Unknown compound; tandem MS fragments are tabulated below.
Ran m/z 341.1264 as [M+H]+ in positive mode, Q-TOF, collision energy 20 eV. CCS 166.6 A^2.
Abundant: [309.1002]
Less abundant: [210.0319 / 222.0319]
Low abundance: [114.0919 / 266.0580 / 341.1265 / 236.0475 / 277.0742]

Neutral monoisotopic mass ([M+H]+): 341.1264 - 1.0073 = 340.1191 Da
71 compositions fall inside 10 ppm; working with C12H19F3N4O2S (+3.1 ppm; RDBE 4).
Fragments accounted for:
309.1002 C11H16F3N4OS+, loss of methanol (CH4O)
222.0319 C7H7F3N3S+, loss of C5H13NO2
210.0319 C6H7F3N3S+, loss of C6H13NO2
Record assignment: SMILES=COC(CN1CCCN(c2nnc(C(F)(F)F)s2)CC1)OC; formula=C12H19F3N4O2S
